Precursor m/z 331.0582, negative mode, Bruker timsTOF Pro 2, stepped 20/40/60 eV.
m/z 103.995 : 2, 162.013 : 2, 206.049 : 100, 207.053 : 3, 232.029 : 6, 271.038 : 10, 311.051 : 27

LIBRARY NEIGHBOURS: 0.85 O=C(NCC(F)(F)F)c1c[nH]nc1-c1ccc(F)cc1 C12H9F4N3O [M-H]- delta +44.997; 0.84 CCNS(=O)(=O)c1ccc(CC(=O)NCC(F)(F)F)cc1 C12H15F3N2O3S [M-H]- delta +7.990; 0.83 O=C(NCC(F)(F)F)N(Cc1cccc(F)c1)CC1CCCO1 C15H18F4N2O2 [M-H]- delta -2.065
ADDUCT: [M-H]-
NEUTRAL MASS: 332.0652
FORMULA: C13H12ClF3N4O
NAME: 1-[1-(4-chlorophenyl)-4-methyl-1H-pyrazol-3-yl]-3-(2,2,2-trifluoroethyl)urea
SMILES: Cc1cn(-c2ccc(Cl)cc2)nc1NC(=O)NCC(F)(F)F
